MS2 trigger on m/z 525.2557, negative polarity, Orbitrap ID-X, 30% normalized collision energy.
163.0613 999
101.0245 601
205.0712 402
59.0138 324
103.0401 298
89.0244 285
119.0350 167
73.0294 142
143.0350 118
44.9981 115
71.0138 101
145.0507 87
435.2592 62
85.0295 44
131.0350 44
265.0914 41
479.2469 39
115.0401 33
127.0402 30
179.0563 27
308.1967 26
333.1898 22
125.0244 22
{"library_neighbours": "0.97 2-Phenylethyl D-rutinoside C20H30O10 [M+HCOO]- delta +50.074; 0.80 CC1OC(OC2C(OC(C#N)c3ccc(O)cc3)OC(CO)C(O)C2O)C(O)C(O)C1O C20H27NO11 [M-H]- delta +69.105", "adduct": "[M+HCOO]-", "formula": "C22H40O11", "class": "Fatty Acyls / Fatty acyl glycosides", "groups": "alcohol, glycoside", "smiles": "CC(=CCCC(C)(C)O)CCOC1OC(COC2OC(C)C(O)C(O)C2O)C(O)C(O)C1O"}
